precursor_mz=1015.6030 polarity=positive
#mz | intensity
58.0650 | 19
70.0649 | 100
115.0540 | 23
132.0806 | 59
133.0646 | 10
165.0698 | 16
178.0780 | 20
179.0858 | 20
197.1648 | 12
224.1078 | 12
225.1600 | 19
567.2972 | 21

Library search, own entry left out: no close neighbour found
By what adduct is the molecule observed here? [M+H]+
Neutral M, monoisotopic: 1014.5943
From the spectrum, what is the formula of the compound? C58H78N8O8
Assign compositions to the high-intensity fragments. 567.2972 C34H39N4O4+; 225.1600 C12H21N2O2+; 70.0649 C4H8N+
Which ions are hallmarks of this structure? 70.0649 = pyrrolinium (proline/pyrrolidine immonium)
Compound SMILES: N(C)C(C)C(=O)NC(C(=O)N1CCCC1C(=O)NC1c2ccccc2CC1OCC#CC#CCOC1Cc2ccccc2C1NC(=O)C1CCCN1C(=O)C(NC(=O)C(C)NC)C1CCCCC1)C1CCCCC1
Instrument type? Orbitrap ID-X
Which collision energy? stepped or merged NCE 20/30/60
